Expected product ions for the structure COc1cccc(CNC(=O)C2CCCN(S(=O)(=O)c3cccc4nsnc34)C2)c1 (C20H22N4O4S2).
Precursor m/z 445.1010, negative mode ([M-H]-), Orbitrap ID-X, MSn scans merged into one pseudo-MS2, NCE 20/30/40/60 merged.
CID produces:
Abundant (over 30%):
57.9756 [CNS-], 91.0301, 135.0022 [C6H3N2S-], 150.9971, 198.9634 [C6H3N2O2S2-]
Less abundant (5 to 30%):
119.0251, 153.0122, 218.0754
